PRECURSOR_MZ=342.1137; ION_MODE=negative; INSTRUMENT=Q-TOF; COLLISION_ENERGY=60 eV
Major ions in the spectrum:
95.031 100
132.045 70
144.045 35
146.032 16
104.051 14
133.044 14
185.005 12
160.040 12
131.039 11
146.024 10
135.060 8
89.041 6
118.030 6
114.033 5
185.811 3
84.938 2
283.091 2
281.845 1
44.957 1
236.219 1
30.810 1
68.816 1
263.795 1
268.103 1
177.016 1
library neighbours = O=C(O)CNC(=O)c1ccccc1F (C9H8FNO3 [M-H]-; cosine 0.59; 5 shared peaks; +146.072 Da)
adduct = [M-H]-
candidate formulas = C11H22FN3O6S (-1.0 ppm), C12H26NO6PS (-2.5 ppm), C19H18FNO4 (-2.9 ppm), C12H18ClF4N5 (+6.7 ppm); 68 CHNOPSFCl formulas within 10 ppm
formula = C19H18FNO4
fragments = 160.040 C9H6NO2-, 146.024 C8H4NO2-, 144.045 C9H6NO-, 135.060 C9H8F-, 133.044 C9H6F-, 132.045 C8H6NO-, 104.051 C7H6N-, 95.031 C6H4F-
groups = carboxylic acid, amide, methoxy, benzene ring, aryl fluoride
smiles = COc1cc(CNC(=O)C2(c3ccc(F)cc3)CC2)ccc1C(=O)O
